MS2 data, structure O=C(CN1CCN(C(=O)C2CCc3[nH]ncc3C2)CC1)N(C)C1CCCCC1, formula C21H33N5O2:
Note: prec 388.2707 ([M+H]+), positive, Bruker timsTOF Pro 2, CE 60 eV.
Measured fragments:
127.087	4
121.077	100
99.092	28
94.066	12
84.069	2
81.045	2
77.039	2
70.066	2
Ion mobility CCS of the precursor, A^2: 212.0
